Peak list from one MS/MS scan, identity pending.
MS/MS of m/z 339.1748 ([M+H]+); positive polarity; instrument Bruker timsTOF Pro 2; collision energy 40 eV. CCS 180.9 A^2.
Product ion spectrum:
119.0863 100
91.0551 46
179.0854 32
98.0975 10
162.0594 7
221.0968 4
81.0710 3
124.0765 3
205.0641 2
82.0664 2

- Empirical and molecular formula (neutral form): C17H26N2O3S
- Canonical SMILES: CC(C)(CC(=O)N1CCC(CS(N)(=O)=O)CC1)c1ccccc1
